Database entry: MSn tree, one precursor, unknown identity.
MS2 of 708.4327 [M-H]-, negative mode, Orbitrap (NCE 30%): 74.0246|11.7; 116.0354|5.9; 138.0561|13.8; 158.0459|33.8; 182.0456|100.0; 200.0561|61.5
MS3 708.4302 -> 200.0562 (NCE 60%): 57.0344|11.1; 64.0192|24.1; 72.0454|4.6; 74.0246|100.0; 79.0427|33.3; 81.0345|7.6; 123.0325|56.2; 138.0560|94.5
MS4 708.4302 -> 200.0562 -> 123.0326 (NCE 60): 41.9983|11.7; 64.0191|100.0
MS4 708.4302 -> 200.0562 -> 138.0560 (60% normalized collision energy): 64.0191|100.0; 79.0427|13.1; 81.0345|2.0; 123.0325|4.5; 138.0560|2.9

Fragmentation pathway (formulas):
C38H62NO11- -(C30H52O6)-> C8H10NO5- -(C2H5O3)-> C6H5NO2-
C38H62NO11- -(C30H52O6)-> C8H10NO5- -(CH2O3)-> C7H8NO2-
FORMULA	C38H63NO11
NP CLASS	Terpenoids > Triterpenoids > Lanostane, Tirucallane and Euphane triterpenoids
SMILES	CC(O)(CC(=O)NCC(=O)O)CC(=O)OC1C(O)CC2(C)C3=C(CCC2C1(C)C)C1(C)CCC(C(CO)CCC(O)C(C)(C)O)C1(C)C(O)C3
NAME	Fasciculic acid C
REPORTED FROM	Hypholoma fasciculare
